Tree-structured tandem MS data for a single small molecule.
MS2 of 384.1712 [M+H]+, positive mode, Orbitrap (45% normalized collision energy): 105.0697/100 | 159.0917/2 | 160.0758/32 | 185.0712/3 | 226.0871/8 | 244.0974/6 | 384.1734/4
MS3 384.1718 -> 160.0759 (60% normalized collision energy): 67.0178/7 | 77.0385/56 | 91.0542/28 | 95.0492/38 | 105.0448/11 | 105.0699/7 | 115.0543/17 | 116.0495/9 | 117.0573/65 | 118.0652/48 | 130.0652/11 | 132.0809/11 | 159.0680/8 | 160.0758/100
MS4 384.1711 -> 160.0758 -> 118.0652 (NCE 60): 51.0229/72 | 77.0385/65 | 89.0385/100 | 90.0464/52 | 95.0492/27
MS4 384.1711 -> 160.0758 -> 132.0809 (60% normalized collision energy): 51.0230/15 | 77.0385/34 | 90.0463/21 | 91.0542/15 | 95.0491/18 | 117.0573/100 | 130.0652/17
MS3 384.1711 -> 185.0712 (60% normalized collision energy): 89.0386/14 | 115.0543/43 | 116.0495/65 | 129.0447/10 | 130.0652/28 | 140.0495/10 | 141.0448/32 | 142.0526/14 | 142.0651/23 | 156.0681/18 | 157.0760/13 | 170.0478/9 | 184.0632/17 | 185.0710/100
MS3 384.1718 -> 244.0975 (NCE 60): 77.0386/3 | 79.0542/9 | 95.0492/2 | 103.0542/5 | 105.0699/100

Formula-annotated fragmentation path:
C24H22N3O2+ -(C13H13NO)-> C11H9N2O+
formula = C24H21N3O2
smiles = Cc1cc(NC(=O)c2cccn(Cc3ccccc3C)c2=O)c2ccccc2n1
